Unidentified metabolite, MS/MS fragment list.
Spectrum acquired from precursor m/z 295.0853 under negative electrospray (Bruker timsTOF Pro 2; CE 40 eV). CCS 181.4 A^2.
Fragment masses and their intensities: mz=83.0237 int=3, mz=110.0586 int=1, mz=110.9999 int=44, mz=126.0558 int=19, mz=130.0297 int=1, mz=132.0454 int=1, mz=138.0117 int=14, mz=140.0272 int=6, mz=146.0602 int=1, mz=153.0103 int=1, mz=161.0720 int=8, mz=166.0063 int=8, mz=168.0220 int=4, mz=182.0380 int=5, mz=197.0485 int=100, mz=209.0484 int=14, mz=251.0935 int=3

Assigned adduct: [M-H]-. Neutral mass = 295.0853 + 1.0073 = 296.0926 Da.
Only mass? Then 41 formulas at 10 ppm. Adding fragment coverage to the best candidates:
C13H17N2O4P -0.1 ppm, 100%
C14H17ClN2O3 -0.7 ppm, 100%
C12H16N4O3S -5.9 ppm, 100%
C14H17ClN2O3 and C13H17N2O4P explain the fragments about equally well. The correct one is C14H17ClN2O3 (-0.7 ppm, RDBE 7).
Annotated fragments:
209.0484 C10H10ClN2O-, loss of C4H6O2
197.0485 C9H10ClN2O-, loss of C5H6O2
138.0117 C7H5ClN-, loss of C7H11NO3
126.0558 C6H8NO2-, loss of C8H8ClNO
110.9999 C6H4Cl-, loss of C8H12N2O3
Result: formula C14H17ClN2O3, SMILES O=C(CN1CCC(C(=O)O)C1)NCc1ccc(Cl)cc1
